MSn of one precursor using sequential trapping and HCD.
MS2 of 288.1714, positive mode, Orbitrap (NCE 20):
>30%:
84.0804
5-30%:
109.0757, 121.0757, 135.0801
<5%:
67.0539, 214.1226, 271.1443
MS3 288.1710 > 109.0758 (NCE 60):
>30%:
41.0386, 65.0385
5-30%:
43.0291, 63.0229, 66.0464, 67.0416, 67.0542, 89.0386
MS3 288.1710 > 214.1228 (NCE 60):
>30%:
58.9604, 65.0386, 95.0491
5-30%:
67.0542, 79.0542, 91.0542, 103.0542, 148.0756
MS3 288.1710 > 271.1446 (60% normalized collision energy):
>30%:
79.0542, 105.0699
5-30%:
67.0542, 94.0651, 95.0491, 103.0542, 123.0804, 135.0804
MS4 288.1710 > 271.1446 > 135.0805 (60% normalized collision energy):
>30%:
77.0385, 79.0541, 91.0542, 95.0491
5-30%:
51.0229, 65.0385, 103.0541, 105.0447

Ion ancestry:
C16H22N3O2+ -(C10H13NO2)-> C6H9N2+
C16H22N3O2+ -(H3N)-> C16H19N2O2+ -(C7H8N2O)-> C9H11O+
adduct: [M+H]+
formula: C16H21N3O2
smiles: Cc1ccc(C)c(OCc2nc(C3(N)CCCC3)no2)c1
